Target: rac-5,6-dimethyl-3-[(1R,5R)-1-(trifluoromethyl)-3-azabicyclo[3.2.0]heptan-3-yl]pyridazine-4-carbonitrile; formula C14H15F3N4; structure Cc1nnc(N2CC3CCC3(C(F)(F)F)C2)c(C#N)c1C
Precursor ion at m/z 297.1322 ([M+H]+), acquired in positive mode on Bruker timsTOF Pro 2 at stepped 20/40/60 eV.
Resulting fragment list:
[297.133, 100] (C14H16F3N4+)
[161.083, 13] (C8H9N4+)
[173.083, 9] (C9H9N4+)
[134.072, 9] (C7H8N3+)
[149.083, 5] (C7H9N4+)
[187.098, 5] (C10H11N4+)
[109.045, 4] (C7H6F+)
[269.102, 4] (C12H12F3N4+)
